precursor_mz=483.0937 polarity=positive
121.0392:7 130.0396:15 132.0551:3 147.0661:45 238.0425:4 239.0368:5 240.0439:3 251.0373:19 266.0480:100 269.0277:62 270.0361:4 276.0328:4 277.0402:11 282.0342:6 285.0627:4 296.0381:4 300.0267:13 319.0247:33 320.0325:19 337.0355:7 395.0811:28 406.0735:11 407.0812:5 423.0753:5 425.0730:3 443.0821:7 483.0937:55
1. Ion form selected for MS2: [M+H]+
2. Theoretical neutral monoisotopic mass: 482.0870
3. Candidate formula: C23H14ClF3N6O
4. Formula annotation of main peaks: 319.0247 C16H7ClF3N2+, 266.0480 C15H9ClN3+, 147.0661 C7H7N4+
5. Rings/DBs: 18
6. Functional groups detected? benzene ring; pyridine; pyrimidine; trifluoromethyl; aryl chloride
7. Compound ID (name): Seletalisib
8. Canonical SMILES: [O-][n+]1cccc(-c2nc3c(Cl)cccc3cc2C(Nc2ncnc3cccnc23)C(F)(F)F)c1
9. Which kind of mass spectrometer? Orbitrap ID-X
10. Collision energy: stepped or merged NCE 20/45/60
